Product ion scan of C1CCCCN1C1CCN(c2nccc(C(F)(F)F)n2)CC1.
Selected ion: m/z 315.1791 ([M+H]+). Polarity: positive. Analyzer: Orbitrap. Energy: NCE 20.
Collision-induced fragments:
strong (>30%): 315.178 [C15H22F3N4+]
medium (5-30%): 230.090 [C10H11F3N3+]
weak (<5%): 98.096 [C6H12N+]
